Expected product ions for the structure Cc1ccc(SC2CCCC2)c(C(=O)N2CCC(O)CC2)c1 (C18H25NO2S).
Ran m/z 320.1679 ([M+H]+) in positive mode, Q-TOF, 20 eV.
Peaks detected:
mz,intensity,formula
84.0808,2,C5H10N+
151.0214,2,C8H7OS+
163.0578,3,C10H11S+
175.0580,3,C11H11S+
201.0738,100,C13H13S+
203.0711,6,
219.0843,43,C13H15OS+
221.0818,3,
252.1055,6,C13H18NO2S+
320.1677,21,C18H26NO2S+
Ion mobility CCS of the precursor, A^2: 178.1
